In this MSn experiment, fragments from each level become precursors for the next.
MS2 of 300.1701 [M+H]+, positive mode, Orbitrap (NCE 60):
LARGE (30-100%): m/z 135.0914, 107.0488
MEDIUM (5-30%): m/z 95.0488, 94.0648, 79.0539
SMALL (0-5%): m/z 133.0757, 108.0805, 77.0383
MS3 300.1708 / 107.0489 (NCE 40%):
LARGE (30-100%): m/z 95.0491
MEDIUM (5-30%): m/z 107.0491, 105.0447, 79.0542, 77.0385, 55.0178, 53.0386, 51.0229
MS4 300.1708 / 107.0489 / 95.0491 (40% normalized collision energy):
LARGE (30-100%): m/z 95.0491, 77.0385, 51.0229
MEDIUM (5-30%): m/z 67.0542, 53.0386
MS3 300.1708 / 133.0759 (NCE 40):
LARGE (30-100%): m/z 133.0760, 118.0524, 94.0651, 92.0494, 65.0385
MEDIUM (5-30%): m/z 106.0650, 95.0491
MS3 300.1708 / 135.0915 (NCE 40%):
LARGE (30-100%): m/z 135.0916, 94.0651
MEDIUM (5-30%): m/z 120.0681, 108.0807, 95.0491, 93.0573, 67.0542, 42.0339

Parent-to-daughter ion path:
C17H22N3O2+, minus C10H15N3O gives C7H7O+, minus C gives C6H7O+
C17H22N3O2+, minus C9H13NO2 gives C8H9N2+
C17H22N3O2+, minus C9H11NO2 gives C8H11N2+
1. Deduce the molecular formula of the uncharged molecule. C17H21N3O2
2. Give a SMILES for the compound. CN(Cc1cccc(O)c1)C(=O)C1CCc2cnn(C)c2C1
